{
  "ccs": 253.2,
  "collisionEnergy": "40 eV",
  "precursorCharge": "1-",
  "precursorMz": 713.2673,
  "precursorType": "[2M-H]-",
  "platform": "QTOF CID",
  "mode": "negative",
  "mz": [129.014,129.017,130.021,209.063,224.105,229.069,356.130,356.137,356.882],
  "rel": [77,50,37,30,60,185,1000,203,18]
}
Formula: C17H21F2NO5
Precursor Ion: C34H41F4N2O10-
Smiles: CC(C)C(Oc1ccc(F)cc1F)C(=O)N1CCOC(CC(=O)O)C1
